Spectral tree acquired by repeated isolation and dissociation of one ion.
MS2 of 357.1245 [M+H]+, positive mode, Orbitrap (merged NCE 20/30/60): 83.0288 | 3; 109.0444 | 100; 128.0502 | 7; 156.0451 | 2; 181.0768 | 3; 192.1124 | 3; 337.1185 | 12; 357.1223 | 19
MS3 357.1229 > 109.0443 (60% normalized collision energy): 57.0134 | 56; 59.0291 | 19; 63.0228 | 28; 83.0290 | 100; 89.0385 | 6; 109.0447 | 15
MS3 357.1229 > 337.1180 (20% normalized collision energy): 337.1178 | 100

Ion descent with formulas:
C19H18FN2O4+ -(C12H12N2O4)-> C7H6F+
C19H18FN2O4+ -(FH)-> C19H17N2O4+
formula	C19H17FN2O4
smiles	Cn1cc(OCc2ccc(F)cc2)c(=O)cc1C(=O)NCc1ccco1
